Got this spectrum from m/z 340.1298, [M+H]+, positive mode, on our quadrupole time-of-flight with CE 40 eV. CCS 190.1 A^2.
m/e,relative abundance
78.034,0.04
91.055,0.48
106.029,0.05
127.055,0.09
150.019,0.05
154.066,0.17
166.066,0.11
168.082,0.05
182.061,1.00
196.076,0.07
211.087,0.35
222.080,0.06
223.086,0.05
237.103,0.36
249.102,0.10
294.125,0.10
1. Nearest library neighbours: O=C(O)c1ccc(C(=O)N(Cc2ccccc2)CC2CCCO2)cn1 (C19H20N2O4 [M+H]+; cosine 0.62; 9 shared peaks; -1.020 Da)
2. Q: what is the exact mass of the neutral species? 339.1219
3. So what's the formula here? C18H17N3O4
4. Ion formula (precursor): C18H18N3O4+
5. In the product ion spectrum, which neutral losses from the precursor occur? CH2O2 (formic acid (or H2O + CO)) to 294.125
6. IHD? 12
7. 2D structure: O=C(NC1CCN(Cc2ccccc2)C1=O)c1ccc(C(=O)O)nc1
8. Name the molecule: 5-[(1-benzyl-2-oxopyrrolidin-3-yl)carbamoyl]pyridine-2-carboxylic acid
